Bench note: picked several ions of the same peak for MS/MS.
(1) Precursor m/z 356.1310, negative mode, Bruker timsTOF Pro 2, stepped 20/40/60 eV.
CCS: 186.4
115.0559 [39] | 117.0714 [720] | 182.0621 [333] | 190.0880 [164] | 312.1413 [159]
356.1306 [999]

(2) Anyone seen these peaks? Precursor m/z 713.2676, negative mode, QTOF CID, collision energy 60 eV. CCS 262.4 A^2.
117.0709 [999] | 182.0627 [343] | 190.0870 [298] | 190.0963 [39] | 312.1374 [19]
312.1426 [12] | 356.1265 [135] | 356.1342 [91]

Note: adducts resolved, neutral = 357.1383 from 356.1310 as [M-H]-, 357.1374 from 713.2676 as [2M-H]-.
Formula: C20H20FNO4
Fragments: from the [M-H]- precursor, 312.1413 C19H19FNO2-; 182.0621 C9H9FNO2-; 117.0714 C9H9-; 115.0559 C9H7-
Smiles: C(=O)(O)C1CN(C(=O)C(OC)c2ccc(F)cc2)CC1c1ccccc1
